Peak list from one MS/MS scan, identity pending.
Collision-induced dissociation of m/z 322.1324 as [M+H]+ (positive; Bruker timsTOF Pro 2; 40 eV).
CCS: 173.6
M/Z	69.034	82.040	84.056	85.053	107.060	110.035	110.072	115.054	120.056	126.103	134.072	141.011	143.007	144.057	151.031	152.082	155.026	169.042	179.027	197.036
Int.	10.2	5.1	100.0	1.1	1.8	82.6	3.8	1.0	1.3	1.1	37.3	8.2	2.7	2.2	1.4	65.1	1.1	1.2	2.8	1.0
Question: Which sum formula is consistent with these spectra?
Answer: C16H20ClN3O2
Question: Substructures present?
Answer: amide; benzene ring; pyrazole; aryl chloride
Question: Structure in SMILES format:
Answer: CC(C)n1nccc1NC(=O)CCCOc1ccc(Cl)cc1
